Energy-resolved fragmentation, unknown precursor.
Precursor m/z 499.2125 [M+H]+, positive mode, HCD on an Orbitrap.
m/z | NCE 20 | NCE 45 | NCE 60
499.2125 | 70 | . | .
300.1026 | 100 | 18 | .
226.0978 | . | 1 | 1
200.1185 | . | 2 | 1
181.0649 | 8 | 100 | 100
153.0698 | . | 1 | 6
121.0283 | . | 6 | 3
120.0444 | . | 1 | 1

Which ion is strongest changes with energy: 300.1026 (C20H14NO2+) at the low end, 181.0649 (C13H9O+) at the high end.
Fragments	300.1026 C20H14NO2+, 181.0649 C13H9O+
Formula	C32H26N4O2
Class	Benzenoids > Benzene and substituted derivatives > Anilides
Name	Conivaptan
Smiles	Cc1nc2c([nH]1)CCN(C(=O)c1ccc(NC(=O)c3ccccc3-c3ccccc3)cc1)c1ccccc1-2
